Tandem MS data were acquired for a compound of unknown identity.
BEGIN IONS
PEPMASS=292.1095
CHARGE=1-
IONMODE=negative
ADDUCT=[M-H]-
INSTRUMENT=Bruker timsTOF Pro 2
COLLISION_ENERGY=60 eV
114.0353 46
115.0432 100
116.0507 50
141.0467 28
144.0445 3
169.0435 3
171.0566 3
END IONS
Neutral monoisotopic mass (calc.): 293.1164. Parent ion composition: C17H14N3O2-. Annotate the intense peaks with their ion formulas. 116.0507 C8H6N-; 115.0432 C8H5N-; 114.0353 C8H4N-. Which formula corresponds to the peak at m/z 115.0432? C8H5N-. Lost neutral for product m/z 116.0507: C9H8N2O2. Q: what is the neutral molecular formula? C17H15N3O2. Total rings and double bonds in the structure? 12. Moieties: amide; nitrile; benzene ring; indole; furan. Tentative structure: N#CCCN(Cc1ccco1)C(=O)c1ccc2cc[nH]c2c1.
